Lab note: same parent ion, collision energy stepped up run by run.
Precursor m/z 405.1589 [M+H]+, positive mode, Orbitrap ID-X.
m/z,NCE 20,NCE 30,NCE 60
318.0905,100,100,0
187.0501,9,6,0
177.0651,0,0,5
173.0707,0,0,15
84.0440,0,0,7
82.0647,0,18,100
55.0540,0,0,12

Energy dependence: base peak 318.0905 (C15H16N3O3S+) at low CE -> 82.0647 (C5H8N+) at high CE.
1. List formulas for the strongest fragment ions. 318.0905 C15H16N3O3S+; 173.0707 C10H9N2O+; 82.0647 C5H8N+; 55.0540 C4H7+
2. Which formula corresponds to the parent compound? C19H24N4O4S
3. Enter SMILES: O=c1ccc(-c2ccccc2)nn1C1CCN(S(=O)(=O)N2CCOCC2)CC1
